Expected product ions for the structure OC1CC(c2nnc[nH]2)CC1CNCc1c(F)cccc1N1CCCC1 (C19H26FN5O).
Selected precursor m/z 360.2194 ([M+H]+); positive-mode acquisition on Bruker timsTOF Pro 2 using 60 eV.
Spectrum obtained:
83.0297	5
109.0452	69 C7H6F+
116.0498	4 C8H6N+
135.0483	17 C8H6FN+
136.0560	79 C8H7FN+
148.0564	9 C9H7FN+
149.0638	5 C9H8FN+
161.0639	3 C10H8FN+
162.0718	8 C10H9FN+
163.0797	5 C10H10FN+
176.0873	19 C11H11FN+
178.1029	100 C11H13FN+
CCS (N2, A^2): 186.7
